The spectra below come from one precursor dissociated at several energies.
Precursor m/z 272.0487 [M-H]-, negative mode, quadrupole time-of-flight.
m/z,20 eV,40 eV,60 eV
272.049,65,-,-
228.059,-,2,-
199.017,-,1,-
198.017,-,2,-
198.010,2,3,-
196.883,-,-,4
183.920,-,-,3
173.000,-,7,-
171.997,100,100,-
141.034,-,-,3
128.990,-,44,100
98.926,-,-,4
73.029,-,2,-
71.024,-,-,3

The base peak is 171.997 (C7H4ClFNO-) when the collision energy is low and 128.990 (C6H3ClF-) when it is high.
1. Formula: C12H13ClFNO3
2. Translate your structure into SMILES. CC(NC(=O)c1ccc(F)c(Cl)c1)C(C)C(=O)O
3. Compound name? 3-[(3-chloro-4-fluorophenyl)formamido]-2-methylbutanoic acid
